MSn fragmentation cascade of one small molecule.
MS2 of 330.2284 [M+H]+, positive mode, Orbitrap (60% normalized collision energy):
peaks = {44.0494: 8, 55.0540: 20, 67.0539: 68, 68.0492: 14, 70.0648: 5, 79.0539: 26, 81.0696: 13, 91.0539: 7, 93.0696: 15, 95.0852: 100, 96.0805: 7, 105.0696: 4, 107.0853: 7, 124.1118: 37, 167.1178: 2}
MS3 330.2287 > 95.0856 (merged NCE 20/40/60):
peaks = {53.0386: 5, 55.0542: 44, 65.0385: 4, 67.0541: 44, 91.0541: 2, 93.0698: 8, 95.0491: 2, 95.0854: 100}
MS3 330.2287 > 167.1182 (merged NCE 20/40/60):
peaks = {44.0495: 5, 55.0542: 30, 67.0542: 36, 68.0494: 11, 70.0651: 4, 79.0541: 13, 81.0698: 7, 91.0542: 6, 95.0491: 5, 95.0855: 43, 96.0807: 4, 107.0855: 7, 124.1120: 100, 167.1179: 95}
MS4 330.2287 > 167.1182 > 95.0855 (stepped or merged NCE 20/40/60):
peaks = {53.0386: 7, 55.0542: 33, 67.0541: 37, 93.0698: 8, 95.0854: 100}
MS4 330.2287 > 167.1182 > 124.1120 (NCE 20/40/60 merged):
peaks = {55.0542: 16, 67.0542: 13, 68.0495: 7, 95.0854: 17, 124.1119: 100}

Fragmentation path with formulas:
C18H28N5O+ -(C11H17N5O)-> C7H11+
C18H28N5O+ -(C9H13N3)-> C9H15N2O+ -(C2H4N2O)-> C7H11+
C18H28N5O+ -(C9H13N3)-> C9H15N2O+ -(CHNO)-> C8H14N+
{"formula": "C18H27N5O", "smiles": "O=C(NC1CCCC12CC2)N1CC(Cn2cnnc2)C2(CCC2)C1", "name": "N-{spiro[2.4]heptan-4-yl}-8-[(4H-1,2,4-triazol-4-yl)methyl]-6-azaspiro[3.4]octane-6-carboxamide"}
